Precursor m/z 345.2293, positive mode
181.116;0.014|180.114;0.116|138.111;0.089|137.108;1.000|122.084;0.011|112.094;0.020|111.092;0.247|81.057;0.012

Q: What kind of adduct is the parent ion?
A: [M+H]+
Q: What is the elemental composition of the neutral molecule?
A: C19H28N4O2
Q: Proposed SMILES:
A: n1c(C)c(C(C)NC(=O)NC(C)COc2cccc(C)c2)c(C)n1C
Q: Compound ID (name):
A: 1-[1-(3-methylphenoxy)propan-2-yl]-3-[1-(1,3,5-trimethyl-1H-pyrazol-4-yl)ethyl]urea
Q: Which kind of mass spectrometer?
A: Bruker timsTOF Pro 2
Q: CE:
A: 40 eV
Q: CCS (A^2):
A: 178.8
